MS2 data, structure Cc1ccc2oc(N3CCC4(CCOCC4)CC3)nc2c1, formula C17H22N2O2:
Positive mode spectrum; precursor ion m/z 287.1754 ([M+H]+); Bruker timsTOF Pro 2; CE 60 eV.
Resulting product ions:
big peaks (> 30 %) at m/z 161.072.
mid-size peaks (5–30 %) at m/z 77.039, 79.055, 91.055, 104.050, 107.050, 132.045, 133.053, 134.060, 149.071.
small peaks (≤ 5 %) at m/z 81.071, 105.058, 106.065, 116.050, 118.066, 133.076, 147.055, 148.063, 159.056, 287.177.
CCS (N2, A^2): 170.9
